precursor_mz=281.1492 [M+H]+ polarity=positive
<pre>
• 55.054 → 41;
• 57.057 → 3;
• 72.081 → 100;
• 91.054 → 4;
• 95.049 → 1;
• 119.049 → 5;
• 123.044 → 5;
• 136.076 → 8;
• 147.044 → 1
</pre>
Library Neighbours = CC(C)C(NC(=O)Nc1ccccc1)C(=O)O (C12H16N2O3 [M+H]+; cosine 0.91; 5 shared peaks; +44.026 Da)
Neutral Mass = 280.1423
Formula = C14H20N2O4
Fragments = 136.076 C8H10NO+; 72.081 C4H10N+; 55.054 C4H7+
Class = Organic acids and derivatives > Carboxylic acids and derivatives > Amino acids, peptides, and analogues
Smiles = CC(C)C(N)C(=O)NC(Cc1ccc(O)cc1)C(=O)O
Name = Val-Tyr
Instrument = Orbitrap ID-X
Collision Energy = NCE 60%
